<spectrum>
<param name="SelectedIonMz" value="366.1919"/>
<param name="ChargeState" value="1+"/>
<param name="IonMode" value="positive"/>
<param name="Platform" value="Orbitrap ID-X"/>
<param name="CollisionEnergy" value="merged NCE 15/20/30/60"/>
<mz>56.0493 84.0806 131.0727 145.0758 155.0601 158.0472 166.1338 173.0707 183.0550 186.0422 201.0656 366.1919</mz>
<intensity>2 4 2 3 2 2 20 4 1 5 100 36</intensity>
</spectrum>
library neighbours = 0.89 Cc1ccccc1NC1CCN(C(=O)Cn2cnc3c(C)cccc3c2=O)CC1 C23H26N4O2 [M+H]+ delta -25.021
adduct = [M+H]+
formula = C20H23N5O2
smiles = Cc1[nH]ncc1C1CCN(C(=O)Nc2ccc3ccc(=O)n(C)c3c2)CC1
